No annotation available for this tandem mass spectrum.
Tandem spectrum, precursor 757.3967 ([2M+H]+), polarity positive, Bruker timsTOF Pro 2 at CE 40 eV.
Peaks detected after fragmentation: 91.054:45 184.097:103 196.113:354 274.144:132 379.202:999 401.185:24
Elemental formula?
C23H26N2O3
Top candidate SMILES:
O=C(C1CC(=O)N(c2ccccc2)C1)N1CCC(OCc2ccccc2)CC1
